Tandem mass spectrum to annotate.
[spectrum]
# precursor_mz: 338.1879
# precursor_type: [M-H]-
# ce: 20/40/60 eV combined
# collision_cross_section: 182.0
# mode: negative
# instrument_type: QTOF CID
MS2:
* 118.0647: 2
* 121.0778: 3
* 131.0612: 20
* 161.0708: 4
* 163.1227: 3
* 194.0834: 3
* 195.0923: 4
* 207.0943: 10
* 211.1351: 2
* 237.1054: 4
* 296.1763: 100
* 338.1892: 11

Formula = C20H25N3O2
Smiles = CC(=O)Nc1ccc(C)cc1NCC(=O)N(c1ccccc1)C(C)C
Name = 2-[(2-acetamido-5-methylphenyl)amino]-N-phenyl-N-(propan-2-yl)acetamide
